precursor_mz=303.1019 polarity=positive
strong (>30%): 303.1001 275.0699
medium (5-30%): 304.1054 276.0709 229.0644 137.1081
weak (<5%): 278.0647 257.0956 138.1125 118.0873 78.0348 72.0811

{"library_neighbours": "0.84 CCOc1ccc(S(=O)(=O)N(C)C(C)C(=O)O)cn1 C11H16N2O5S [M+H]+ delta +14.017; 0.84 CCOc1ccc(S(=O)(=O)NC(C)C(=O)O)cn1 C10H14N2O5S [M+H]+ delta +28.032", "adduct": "[M+H]+", "formula": "C12H18N2O5S", "diagnostic_ions": "72.0811 = valine immonium", "rdbe": "5", "smiles": "CCOc1ccc(S(=O)(=O)NC(C(=O)O)C(C)C)cn1", "instrument": "Bruker timsTOF Pro 2", "collision_energy": "20 eV", "ccs": "169.0"}
